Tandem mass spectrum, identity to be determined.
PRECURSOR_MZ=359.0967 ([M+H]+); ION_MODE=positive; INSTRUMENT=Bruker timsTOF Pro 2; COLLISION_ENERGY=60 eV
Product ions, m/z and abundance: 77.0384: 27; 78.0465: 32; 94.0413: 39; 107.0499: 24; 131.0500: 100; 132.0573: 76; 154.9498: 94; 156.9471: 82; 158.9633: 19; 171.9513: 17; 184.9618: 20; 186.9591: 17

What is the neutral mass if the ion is [M+H]+? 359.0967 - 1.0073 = 358.0894 Da.
Elemental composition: C15H23BrN2O3, +0.6 ppm, RDBE 5.
Product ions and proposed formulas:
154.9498 C6H4Br+, loss of C9H20N2O3
132.0573 C9H8O+, loss of C6H16BrN2O2
131.0500 C9H7O+, loss of C6H17BrN2O2
94.0413 C6H6O+, loss of C9H18BrN2O2
78.0465 C6H6+, loss of C9H18BrN2O3
Substructures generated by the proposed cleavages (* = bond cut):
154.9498 *c1cccc(Br)c1
94.0413 *Oc1cccc(*)c1
78.0465 *c1cccc(*)c1
The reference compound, CC(C)NC(=O)CN(C)CC(O)COc1cccc(Br)c1, has the formula C15H23BrN2O3.
